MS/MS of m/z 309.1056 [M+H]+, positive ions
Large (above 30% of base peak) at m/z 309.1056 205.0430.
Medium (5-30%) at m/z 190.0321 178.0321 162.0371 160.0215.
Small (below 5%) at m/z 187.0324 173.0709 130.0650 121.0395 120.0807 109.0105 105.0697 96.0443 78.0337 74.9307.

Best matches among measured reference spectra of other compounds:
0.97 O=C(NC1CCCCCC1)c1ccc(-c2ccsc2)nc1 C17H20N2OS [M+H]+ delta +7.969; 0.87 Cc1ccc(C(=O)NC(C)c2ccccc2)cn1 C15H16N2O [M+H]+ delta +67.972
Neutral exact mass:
308.0983
State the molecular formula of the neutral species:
C18H16N2OS
Major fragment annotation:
205.0430 C10H9N2OS+, 190.0321 C10H8NOS+, 162.0371 C9H8NS+
Determine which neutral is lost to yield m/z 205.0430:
C8H8
IHD?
12
Which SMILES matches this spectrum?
CC(NC(=O)c1ccc(-c2cccs2)nc1)c1ccccc1
Identify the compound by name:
N-(1-PHENYLETHYL)-6-(THIOPHEN-2-YL)PYRIDINE-3-CARBOXAMIDE
MS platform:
Orbitrap ID-X
Energy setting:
merged NCE 20/45/60
